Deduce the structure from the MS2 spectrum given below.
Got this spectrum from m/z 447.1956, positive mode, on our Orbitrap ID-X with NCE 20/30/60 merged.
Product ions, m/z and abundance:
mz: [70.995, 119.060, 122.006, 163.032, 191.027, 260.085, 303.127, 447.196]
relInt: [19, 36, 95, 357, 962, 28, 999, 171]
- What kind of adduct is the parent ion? [M+H]+
- Any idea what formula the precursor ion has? C24H27N6OS+
- Give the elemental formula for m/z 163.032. C8H7N2S+
- Which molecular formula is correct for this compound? C24H26N6OS
- Annotated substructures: amide, tertiary amine, benzene ring, piperazine, imidazole, thiazole
- Give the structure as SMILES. Cc1nc(-n2cccc2)sc1C(=O)N1CCN(CCn2ccnc2-c2ccccc2)CC1
